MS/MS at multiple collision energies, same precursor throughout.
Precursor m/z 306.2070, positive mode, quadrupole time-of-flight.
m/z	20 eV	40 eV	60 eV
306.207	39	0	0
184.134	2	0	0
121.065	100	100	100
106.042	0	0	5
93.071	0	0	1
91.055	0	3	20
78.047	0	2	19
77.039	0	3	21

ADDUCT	[M+H]+
FORMULA	C18H27NO3
SMILES	C(C)OC1CC(O)C12CCN(Cc1ccc(OC)cc1)CC2
